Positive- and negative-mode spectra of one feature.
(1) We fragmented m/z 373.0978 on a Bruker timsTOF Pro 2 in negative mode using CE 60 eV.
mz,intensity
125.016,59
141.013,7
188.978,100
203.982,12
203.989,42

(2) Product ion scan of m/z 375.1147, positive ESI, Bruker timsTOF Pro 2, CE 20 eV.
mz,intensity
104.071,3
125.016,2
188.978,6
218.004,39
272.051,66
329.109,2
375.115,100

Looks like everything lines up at 374.1051 from 373.0978 as [M-H]-; 374.1074 from 375.1147 as [M+H]+ neutral.
Q: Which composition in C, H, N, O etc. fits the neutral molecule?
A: C16H23ClN2O4S
Q: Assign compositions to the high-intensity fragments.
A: from the [M-H]- precursor, 203.989 C7H7ClNO2S-, 188.978 C7H6ClO2S-, 125.016 C7H6Cl-
Q: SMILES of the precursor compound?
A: c1cc(Cl)c(C)c(S(=O)(=O)N2CCC(N(CC)CC(=O)O)CC2)c1
